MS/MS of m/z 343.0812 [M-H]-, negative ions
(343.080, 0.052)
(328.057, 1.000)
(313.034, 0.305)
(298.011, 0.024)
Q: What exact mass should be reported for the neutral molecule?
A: 344.0896
Q: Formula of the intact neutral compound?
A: C18H16O7
Q: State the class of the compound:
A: Flavonoids / O-methylated flavonoids
Q: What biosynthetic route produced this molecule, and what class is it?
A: Shikimates and Phenylpropanoids; Flavonoids; Flavones
Q: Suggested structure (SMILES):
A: COc1ccc(-c2cc(=O)c3c(O)c(OC)c(OC)cc3o2)cc1O
Q: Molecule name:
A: Eupatorin
Q: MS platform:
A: Orbitrap ID-X
Q: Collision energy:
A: 30% (normalized)
